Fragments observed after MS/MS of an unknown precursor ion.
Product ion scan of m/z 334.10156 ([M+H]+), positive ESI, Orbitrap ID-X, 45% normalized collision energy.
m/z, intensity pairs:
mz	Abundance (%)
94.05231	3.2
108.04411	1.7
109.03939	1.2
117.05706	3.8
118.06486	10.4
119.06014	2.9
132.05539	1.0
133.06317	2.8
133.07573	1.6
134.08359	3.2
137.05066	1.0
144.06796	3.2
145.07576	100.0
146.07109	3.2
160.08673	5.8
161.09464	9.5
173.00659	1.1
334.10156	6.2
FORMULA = C16H16FN3O2S
SMILES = Cc1cc(S(=O)(=O)N2C3CCC2c2cncnc2C3)ccc1F
